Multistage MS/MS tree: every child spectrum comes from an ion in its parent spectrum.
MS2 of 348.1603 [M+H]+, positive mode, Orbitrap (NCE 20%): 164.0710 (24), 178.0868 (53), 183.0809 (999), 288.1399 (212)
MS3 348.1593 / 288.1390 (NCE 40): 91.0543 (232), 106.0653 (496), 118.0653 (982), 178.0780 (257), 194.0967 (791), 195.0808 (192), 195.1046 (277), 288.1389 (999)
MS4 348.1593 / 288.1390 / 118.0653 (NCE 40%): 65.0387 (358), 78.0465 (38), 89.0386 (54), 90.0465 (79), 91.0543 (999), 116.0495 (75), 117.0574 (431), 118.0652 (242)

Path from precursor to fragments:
C22H22NO3+, minus C2H4O2 gives C20H18NO+, minus C12H10O gives C8H8N+
Question: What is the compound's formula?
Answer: C22H21NO3
Question: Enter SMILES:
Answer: O=C(O)CCc1ccc(NCc2cccc(Oc3ccccc3)c2)cc1
